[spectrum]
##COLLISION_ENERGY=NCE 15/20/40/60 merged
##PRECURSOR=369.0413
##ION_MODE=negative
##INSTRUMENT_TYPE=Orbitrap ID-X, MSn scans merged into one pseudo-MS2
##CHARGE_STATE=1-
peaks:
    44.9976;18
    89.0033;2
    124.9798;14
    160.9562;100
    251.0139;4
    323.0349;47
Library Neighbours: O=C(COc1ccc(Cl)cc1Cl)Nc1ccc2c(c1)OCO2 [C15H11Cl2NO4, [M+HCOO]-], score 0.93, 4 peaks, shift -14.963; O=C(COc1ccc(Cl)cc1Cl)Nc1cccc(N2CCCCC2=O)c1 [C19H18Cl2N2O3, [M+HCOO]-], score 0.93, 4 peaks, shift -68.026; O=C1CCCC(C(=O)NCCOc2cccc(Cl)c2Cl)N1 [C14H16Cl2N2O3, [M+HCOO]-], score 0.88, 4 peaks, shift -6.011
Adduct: [M+HCOO]-
Formula: C15H14Cl2N2O2
Fragments: 323.0349 C15H13Cl2N2O2-, 160.9562 C6H3Cl2O-, 124.9798 C6H2ClO-
Smiles: CC(Oc1ccc(Cl)cc1Cl)C(=O)NCc1ccncc1
